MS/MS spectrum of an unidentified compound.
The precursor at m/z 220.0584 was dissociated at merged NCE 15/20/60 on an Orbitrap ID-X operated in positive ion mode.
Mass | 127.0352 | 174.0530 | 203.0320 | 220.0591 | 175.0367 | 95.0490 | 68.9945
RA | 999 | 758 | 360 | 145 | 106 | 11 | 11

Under [M+H]+, neutral M equals 220.0584 - 1.0073 = 219.0511 Da.
4 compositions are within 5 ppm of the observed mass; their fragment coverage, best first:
C9H8F3NO2 +1.9 ppm, 100%
C7H5N7O2 +3.0 ppm, 55%
C12H10FNS -3.1 ppm, 0%
C6H9F4NO3 -3.3 ppm, 0%
Anyone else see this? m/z 127.0352 fits C7H5F2+ from C9H8F3NO2 but nothing from C7H5N7O2.
Chosen: C9H8F3NO2. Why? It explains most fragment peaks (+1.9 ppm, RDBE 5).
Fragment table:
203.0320 C9H6F3O2+, loss of ammonia (H3N)
175.0367 C8H6F3O+, loss of CH3NO
174.0530 C8H7F3N+, loss of formic acid (or H2O + CO) (CH2O2)
127.0352 C7H5F2+, loss of C2H4FNO2
Observed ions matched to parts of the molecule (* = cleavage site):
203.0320 *C(C(=O)O)c1ccc(C(F)(F)F)cc1
174.0530 *C(N)c1ccc(C(F)(F)F)cc1
These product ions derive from NC(C(=O)O)c1ccc(C(F)(F)F)cc1, molecular formula C9H8F3NO2.
Spatial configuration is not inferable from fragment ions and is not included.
